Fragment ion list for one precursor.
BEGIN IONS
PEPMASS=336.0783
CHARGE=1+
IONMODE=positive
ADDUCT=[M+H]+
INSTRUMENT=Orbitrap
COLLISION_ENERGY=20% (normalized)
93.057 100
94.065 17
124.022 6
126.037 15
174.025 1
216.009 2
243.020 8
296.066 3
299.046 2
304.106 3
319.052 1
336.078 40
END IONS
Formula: C16H12F3N3S
Smiles: N#CC(=C(N)Sc1ccc(N)cc1)c1ccccc1C(F)(F)F
